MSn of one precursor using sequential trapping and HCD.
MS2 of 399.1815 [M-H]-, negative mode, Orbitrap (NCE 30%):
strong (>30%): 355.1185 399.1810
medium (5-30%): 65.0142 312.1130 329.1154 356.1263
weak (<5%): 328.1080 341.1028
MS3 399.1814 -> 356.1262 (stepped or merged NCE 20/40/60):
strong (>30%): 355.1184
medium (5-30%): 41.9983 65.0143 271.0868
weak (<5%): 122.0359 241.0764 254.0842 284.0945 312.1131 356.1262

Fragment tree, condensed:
C24H23N4O2- -(C3H7)-> C21H16N4O2-
Q: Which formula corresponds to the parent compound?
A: C24H24N4O2
Q: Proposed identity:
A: SHIN1
Q: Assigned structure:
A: Cc1[nH]nc2c1C(c1cc(CO)cc(-c3ccccc3)c1)(C(C)C)C(C#N)=C(N)O2
